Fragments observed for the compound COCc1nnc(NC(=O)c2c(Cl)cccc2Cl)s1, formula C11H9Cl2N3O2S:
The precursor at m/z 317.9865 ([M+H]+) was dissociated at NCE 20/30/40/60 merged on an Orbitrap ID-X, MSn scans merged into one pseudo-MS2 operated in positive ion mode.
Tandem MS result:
minor, ≤ 5 % at m/z 128.002 126.994 109.992.
moderate, 5–30 % at m/z 317.987 285.961 162.971 144.961 86.963 74.015.
major, > 30 % at m/z 172.967 172.956 108.984.
